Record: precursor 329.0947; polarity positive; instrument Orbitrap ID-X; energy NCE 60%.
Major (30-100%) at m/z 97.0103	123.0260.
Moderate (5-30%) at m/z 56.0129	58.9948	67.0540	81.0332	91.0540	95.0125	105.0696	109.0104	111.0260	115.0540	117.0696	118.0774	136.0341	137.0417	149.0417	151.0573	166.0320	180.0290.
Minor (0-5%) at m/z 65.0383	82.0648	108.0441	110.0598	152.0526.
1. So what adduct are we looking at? [M+H]+
2. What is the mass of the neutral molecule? 328.0882
3. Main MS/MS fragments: 151.0573 C9H11S+; 149.0417 C9H9S+; 123.0260 C7H7S+; 97.0103 C5H5S+; 67.0540 C5H7+
4. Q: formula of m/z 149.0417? C9H9S+
5. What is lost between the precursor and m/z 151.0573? C8H6N2O3
6. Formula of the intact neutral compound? C17H16N2O3S
7. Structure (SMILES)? c1(C2CCN(C(=O)c3cc(-c4ccco4)on3)CC2)cccs1
